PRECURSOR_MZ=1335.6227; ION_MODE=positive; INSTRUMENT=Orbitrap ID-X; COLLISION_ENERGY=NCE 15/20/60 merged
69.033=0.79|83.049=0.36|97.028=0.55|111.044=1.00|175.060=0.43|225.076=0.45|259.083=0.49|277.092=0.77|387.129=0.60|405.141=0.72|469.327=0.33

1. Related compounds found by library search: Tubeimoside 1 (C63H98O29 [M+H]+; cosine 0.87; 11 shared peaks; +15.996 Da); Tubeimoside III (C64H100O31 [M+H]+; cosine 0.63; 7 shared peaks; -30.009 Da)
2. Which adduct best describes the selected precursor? [M+H]+
3. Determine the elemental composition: C63H98O30
4. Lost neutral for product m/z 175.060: C56H88O25
5. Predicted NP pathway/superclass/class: Terpenoids; Triterpenoids; Oleanane triterpenoids
6. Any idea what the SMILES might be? CC1OC2OC3C(OCC(O)C3O)OC(=O)C34CCC(C)(C)CC3C3=CCC5C6(C)CC(O)C(OC7OC(CO)C(O)C(O)C7OC7OCC(OC(=O)CC(C)(O)CC(=O)OC1C(OC1OCC(O)C(O)C1O)C2O)C(O)C7O)C(C)(CO)C6CCC5(C)C3(C)CC4O
7. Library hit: Tubeimoside II
8. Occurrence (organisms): Bolbostemma paniculatum
